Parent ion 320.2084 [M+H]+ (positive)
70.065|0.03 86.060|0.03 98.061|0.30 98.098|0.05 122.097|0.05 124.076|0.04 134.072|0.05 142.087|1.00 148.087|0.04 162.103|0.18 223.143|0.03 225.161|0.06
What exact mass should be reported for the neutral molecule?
319.2008
Formulas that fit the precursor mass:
C16H25N5O2 (+0.9 ppm), C14H30N3O3P (-4.2 ppm), C15H29NO6 (+5.1 ppm), C14H24F3N5 (+8.6 ppm), C16H30FNO2S (+9.4 ppm); 11 CHNOPSFCl formulas within 10 ppm
Write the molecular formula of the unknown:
C16H25N5O2
What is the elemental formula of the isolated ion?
C16H26N5O2+
Key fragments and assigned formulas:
225.161 C12H21N2O2+, 162.103 C9H12N3+, 142.087 C7H12NO2+, 122.097 C8H12N+, 98.061 C5H8NO+
What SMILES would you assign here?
O=C1CCCN1CC(O)CN1CCC(Nc2cccnn2)CC1
Which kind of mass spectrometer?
Bruker timsTOF Pro 2
Collision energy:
40 eV
CCS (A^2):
171.7
